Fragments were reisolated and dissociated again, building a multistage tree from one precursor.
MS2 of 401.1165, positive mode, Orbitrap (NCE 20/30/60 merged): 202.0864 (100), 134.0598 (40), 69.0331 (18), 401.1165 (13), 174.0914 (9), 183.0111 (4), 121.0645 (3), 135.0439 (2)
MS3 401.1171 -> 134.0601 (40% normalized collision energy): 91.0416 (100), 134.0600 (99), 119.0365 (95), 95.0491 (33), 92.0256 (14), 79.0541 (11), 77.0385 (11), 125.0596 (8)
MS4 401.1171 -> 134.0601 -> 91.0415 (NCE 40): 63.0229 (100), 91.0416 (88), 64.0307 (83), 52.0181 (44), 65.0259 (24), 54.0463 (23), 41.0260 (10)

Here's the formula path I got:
C20H21N2O5S+ -(C12H13NO4S)-> C8H8NO+ -(C2H3O)-> C6H5N+
The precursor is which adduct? [M+H]+. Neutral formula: C20H20N2O5S. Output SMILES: COc1ccc(-c2nc(CCNC(=O)c3cccc(S(C)(=O)=O)c3)co2)cc1.
